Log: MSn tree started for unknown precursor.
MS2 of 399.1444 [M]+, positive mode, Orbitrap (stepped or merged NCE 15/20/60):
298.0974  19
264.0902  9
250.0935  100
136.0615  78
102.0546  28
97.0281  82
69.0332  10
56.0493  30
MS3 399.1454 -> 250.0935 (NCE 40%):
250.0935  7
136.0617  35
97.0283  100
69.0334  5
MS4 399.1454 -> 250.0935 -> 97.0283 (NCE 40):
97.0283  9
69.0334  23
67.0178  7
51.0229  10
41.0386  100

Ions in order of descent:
C15H23N6O5S+ -(C5H11NO2S)-> C10H12N5O3+ -(C5H7N5O)-> C5H5O2+
Formula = C15H23N6O5S+
Class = Nucleosides, nucleotides, and analogues > 5-deoxyribonucleosides > 5-deoxy-5-thionucleosides
Smiles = C[S+](CCC(N)C(=O)O)CC1OC(n2cnc3c(N)ncnc32)C(O)C1O
Name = S-adenosyl-L-methionine
